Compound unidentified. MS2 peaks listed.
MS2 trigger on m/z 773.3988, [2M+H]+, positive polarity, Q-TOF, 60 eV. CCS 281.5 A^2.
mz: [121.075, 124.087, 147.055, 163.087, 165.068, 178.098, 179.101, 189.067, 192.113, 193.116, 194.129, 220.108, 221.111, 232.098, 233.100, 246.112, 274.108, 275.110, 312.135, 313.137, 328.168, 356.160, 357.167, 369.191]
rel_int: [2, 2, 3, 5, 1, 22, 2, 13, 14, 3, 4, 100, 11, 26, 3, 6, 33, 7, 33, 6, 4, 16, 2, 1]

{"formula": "C20H26N4O4", "smiles": "O=C(Nc1ccc(OCC)c(OC)c1)C1CCC(=O)N(C)C1c1cnn(C)c1"}
